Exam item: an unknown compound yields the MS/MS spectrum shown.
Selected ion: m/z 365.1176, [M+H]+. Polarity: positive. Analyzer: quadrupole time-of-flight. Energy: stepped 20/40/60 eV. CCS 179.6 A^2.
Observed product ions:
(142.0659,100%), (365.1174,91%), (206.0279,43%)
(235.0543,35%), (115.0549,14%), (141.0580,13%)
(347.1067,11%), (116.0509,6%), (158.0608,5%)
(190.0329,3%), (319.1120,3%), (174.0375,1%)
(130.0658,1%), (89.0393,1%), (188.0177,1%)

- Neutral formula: C17H20N2O5S
- Groups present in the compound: carboxylic acid; sulfonamide; benzene ring; pyridine
- Translate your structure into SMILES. Cc1ccc2cccnc2c1S(=O)(=O)NCC1(C(=O)O)CCOCC1
